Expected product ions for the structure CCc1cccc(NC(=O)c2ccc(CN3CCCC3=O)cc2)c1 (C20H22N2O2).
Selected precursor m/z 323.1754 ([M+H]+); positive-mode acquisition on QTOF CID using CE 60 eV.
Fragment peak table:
89.0389;98 = C7H5+, 90.0466;100 = C7H6+, 91.0544;73 = C7H7+, 118.0416;32 = C8H6O+, 119.0490;28 = C8H7O+
174.0920;24 = C11H12NO+, 180.0811;26 = C13H10N+, 202.0869;16 = C12H12NO2+
CCS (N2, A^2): 190.1
